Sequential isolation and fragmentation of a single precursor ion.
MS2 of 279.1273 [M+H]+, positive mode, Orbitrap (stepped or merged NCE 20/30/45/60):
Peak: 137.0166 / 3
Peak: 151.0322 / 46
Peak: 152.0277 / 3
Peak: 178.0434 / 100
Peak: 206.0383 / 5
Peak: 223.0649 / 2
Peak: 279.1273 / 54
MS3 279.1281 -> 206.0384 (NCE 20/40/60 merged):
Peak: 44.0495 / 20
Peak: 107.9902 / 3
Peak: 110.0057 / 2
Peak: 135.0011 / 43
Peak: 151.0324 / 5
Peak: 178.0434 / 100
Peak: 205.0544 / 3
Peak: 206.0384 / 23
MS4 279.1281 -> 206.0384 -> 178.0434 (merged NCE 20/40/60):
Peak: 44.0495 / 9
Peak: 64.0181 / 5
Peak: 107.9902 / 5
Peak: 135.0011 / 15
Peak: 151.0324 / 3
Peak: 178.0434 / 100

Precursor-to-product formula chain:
C13H19N4OS+ -(C4H11N)-> C9H8N3OS+ -(CO)-> C8H8N3S+
Based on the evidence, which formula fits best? C13H18N4OS
Structure, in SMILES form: c1nc(NC(C)C(=O)NC(C)(C)C)c2sccc2n1
